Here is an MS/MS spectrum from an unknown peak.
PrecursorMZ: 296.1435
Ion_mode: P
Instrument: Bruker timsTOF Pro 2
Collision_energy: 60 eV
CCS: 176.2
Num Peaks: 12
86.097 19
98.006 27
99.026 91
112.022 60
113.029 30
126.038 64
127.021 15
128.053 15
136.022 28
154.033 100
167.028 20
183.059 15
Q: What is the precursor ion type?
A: [M+H]+
Q: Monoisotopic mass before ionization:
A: 295.1354
Q: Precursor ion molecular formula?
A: C14H22N3O2S+
Q: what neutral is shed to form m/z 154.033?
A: C7H14N2O
Q: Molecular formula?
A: C14H21N3O2S
Q: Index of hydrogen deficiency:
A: 6
Q: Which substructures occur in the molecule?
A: amide, piperidine, thiazole
Q: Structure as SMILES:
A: C(C)(C)c1ncsc1C(=O)NCC(=O)N1CCCCC1
